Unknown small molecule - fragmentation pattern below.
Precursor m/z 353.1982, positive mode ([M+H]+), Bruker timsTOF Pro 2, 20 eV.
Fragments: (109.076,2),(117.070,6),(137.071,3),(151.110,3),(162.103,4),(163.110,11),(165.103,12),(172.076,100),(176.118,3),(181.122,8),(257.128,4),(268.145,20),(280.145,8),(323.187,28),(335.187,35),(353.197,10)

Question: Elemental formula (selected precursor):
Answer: C20H25N4O2+
Question: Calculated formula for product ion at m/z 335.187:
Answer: C20H23N4O+
Question: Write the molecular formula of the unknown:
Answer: C20H24N4O2
Question: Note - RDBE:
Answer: 11
Question: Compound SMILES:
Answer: Cc1ccc(-c2cnc(CNC3CCOC3c3cnn(C)c3C)o2)cc1
